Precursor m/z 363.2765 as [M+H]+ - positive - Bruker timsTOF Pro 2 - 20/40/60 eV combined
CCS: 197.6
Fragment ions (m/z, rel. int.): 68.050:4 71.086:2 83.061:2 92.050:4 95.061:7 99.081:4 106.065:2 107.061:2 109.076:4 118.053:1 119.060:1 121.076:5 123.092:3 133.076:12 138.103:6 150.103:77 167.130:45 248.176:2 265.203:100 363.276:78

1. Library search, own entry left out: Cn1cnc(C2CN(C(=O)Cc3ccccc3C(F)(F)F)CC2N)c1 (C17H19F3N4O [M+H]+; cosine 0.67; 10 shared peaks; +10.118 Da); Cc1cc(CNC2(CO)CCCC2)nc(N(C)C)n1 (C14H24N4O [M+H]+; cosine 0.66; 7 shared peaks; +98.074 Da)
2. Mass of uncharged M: 362.2682
3. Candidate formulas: C20H34N4O2 (+2.9 ppm), C15H32F2N8 (-7.1 ppm), C18H33F3N4 (+9.6 ppm); 13 CHNOPSFCl formulas within 10 ppm
4. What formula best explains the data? C20H34N4O2
5. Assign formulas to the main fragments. 265.203 C14H25N4O+; 167.130 C8H15N4+; 150.103 C8H12N3+; 133.076 C8H9N2+; 95.061 C5H7N2+
6. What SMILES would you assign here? Cn1cc(C2CN(C(=O)CC(C)(C)C)CC2NC(=O)CC(C)(C)C)cn1
